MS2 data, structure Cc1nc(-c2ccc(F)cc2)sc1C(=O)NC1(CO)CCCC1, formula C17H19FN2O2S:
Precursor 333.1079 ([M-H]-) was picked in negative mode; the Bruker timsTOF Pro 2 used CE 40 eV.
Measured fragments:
strong (>30%): 70.996 192.030 [C10H7FNS-]
medium (5-30%): 140.073 [C7H10NO2-]
